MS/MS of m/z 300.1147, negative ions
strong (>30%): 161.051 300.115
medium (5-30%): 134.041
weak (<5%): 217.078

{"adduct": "[M-H]-", "candidate_formulas": "C11H16F5N3O (+2.1 ppm), C16H16FN3O2 (-2.3 ppm), C9H16FN9S (-4.5 ppm); 18 CHNOPSFCl formulas within 5 ppm", "formula": "C16H16FN3O2", "smiles": "CC(C(=O)Nc1cnc2c(F)cccc2c1)C1CCC(=O)N1", "instrument": "Orbitrap ID-X", "collision_energy": "NCE 20/30/60 merged"}
